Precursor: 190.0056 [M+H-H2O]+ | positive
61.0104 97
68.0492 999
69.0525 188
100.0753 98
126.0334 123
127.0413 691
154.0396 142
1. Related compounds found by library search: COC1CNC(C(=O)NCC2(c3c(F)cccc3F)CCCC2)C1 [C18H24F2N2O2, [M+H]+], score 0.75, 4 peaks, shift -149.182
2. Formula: C10H6ClNO2
3. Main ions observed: 127.0413 C9H5N+, 126.0334 C9H4N+
4. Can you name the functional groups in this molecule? carboxylic acid, benzene ring, pyridine, aryl chloride
5. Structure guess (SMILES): O=C(O)c1cc(Cl)cc2cccnc12
6. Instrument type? Orbitrap ID-X
7. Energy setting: NCE 60
